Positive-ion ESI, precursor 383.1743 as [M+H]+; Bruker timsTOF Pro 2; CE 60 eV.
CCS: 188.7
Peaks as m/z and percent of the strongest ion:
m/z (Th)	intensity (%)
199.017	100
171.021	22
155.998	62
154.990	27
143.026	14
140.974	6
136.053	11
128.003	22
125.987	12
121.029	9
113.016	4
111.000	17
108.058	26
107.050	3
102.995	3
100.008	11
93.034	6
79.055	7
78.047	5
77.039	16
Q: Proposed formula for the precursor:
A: C19H28ClN2O4+
Q: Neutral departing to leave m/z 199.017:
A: C10H20N2O
Q: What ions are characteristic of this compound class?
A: 77.039 = phenyl
Q: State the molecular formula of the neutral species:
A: C19H27ClN2O4
Q: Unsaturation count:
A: 7
Q: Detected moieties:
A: amide, methoxy, tertiary amine, benzene ring, piperidine, morpholine, aryl chloride
Q: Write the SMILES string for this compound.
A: C1COCCN1CC1CCN(C(=O)c2cc(Cl)c(OC)c(OC)c2)CC1
